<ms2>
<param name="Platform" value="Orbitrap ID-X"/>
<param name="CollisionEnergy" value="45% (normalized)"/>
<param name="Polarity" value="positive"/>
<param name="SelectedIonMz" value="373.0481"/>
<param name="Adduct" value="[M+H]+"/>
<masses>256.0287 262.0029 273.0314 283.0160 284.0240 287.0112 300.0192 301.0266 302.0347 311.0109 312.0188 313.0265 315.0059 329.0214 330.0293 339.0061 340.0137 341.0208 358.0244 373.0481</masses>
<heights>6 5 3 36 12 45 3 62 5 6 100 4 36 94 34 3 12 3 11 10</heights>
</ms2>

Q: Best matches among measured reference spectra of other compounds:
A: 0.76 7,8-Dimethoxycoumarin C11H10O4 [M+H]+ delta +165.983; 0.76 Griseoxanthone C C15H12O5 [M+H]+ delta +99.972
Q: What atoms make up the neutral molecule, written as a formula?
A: C19H13ClO6
Q: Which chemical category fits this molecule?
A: Organoheterocyclic compounds > Benzopyrans > 1-benzopyrans
Q: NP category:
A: Polyketides; Xanthones; Methyl xanthones
Q: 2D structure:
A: C12C=COC1Oc1cc3oc4ccc(Cl)c(OC)c4c(=O)c3c(OC)c12
Q: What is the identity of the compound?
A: Austocystin A
Q: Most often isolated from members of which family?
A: Trichocomaceae
